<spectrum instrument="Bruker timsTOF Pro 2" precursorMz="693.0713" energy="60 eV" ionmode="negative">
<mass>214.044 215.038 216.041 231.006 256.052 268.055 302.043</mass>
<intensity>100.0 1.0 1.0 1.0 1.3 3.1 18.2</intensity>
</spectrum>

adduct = [2M-H]-
neutral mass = 347.0398
formula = C15H13N3O3S2
precursor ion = C30H25N6O6S4-
smiles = c1cc(NC(=O)CSCC(=O)O)ccc1-c1cn2ccsc2n1
